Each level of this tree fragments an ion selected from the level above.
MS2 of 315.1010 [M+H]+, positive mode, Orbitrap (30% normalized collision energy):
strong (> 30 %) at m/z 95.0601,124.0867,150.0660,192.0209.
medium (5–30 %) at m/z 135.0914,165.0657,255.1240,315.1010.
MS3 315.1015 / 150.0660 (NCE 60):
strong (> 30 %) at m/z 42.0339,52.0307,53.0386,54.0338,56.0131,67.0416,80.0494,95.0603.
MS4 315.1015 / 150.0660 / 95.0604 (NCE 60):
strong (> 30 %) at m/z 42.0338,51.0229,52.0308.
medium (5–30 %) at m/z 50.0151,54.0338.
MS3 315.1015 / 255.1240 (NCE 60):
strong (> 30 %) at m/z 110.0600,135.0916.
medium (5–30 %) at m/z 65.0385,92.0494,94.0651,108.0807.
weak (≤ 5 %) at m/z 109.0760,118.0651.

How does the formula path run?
C16H16ClN4O+, minus C9H8ClN gives C7H8N3O+, minus C2HNO gives C5H7N2+
C16H16ClN4O+, minus C2HCl gives C14H15N4O+
Formula	C16H15ClN4O
Smiles	Cc1cc(Cl)cc2cc(C(=O)N3Cc4cnn(C)c4C3)[nH]c12
